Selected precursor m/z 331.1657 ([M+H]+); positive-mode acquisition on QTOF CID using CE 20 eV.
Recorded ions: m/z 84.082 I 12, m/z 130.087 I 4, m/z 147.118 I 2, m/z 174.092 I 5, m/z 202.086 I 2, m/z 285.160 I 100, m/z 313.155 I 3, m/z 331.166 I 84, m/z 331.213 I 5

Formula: C18H22N2O4
Name: 3-methyl-1-[1-(4-methylphenyl)-2-oxopyrrolidine-3-carbonyl]pyrrolidine-3-carboxylic acid
Smiles: Cc1ccc(N2CCC(C(=O)N3CCC(C)(C(=O)O)C3)C2=O)cc1
